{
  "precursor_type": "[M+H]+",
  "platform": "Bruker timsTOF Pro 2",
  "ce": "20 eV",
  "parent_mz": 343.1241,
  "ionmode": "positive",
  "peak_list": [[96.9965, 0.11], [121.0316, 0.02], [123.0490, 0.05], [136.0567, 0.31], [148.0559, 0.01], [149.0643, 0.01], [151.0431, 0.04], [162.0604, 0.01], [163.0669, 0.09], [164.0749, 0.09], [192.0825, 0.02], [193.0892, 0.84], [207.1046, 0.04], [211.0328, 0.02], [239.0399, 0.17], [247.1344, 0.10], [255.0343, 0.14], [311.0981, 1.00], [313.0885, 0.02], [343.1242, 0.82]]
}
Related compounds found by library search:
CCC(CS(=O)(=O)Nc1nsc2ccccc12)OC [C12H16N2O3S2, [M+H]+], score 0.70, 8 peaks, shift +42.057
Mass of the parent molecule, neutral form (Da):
342.1162
Candidate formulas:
C13H26O6S2 (-0.8 ppm), C14H19FN4O3S (+1.9 ppm), C12H21F6O2P (-4.4 ppm), C14H24F2O3S2 (+9.7 ppm); 78 CHNOPSFCl formulas within 10 ppm
Identify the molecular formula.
C14H19FN4O3S
Count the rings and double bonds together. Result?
7
Deduced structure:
CCC(CS(=O)(=O)Nc1nnn(-c2ccc(F)cc2)c1C)OC
